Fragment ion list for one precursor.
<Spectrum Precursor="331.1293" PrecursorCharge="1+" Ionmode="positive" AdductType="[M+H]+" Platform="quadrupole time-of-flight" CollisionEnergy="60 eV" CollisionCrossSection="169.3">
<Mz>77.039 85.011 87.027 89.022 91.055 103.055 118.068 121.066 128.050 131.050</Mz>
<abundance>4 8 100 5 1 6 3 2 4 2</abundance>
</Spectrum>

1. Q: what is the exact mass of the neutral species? 330.1214
2. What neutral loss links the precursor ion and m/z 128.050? C6H15F2NO2S
3. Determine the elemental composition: C15H20F2N2O2S
4. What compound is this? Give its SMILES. CN(C(=O)NCCc1ccccc1OC(F)F)C1CCSC1
5. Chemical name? 1-{2-[2-(difluoromethoxy)phenyl]ethyl}-3-methyl-3-(thiolan-3-yl)urea
